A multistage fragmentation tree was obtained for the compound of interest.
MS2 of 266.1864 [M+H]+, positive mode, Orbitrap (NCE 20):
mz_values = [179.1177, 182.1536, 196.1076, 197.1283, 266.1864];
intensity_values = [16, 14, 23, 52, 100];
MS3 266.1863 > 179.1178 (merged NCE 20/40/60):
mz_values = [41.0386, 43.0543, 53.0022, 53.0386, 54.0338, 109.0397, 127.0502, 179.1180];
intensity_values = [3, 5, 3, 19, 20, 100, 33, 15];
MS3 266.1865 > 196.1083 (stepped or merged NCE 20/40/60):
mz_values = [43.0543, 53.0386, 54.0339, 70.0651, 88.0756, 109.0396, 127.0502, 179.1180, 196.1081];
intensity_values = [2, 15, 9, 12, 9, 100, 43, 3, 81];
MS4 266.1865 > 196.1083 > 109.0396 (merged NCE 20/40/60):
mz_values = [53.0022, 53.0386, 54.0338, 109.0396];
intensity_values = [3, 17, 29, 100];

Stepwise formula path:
C14H24N3O2+ -(C4H9NO)-> C10H15N2O+
C14H24N3O2+ -(C5H10)-> C9H14N3O2+ -(C4H9NO)-> C5H5N2O+
FORMULA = C14H23N3O2
SMILES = CCC(CC)n1nc(C(=O)N2CC(C)(O)C2)cc1C
